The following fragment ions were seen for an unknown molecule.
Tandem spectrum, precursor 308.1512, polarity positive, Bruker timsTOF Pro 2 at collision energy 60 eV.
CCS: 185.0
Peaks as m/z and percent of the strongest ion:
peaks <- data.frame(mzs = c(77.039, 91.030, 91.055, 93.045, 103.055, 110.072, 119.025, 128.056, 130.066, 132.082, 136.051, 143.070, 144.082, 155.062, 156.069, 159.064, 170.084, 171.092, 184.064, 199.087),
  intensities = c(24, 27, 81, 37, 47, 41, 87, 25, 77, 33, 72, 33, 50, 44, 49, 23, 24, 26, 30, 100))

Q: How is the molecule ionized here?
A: [M+H]+
Q: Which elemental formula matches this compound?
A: C17H17N5O
Q: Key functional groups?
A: amide, benzene ring, pyridine, pyrazole
Q: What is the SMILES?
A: c1nn(-c2ccccc2C)c(C)c1C(=O)Nc1ccc(N)nc1
